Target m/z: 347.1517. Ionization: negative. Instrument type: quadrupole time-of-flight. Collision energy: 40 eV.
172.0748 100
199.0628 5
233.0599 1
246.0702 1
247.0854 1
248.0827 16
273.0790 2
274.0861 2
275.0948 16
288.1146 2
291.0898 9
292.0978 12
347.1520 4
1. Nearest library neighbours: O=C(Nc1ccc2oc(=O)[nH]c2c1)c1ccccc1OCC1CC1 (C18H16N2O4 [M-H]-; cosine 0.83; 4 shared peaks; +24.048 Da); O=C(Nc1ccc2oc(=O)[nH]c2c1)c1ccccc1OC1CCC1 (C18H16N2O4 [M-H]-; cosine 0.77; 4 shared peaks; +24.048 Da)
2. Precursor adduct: [M-H]-
3. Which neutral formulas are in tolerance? C13H20N10S (-1.0 ppm), C20H20N4O2 (+1.0 ppm), C11H27Cl2FN6O (-5.1 ppm), C8H17F5N10 (+9.2 ppm); 62 CHNOPSFCl formulas within 10 ppm
4. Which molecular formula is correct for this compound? C20H20N4O2
5. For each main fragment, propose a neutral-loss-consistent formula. 292.0978 C16H12N4O2-, 291.0898 C16H11N4O2-, 275.0948 C16H11N4O-, 248.0827 C15H10N3O-, 199.0628 C10H7N4O-
6. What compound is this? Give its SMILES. Cc1n[nH]c(-c2ccccc2NC(=O)c2ccc(OCC3CC3)cc2)n1
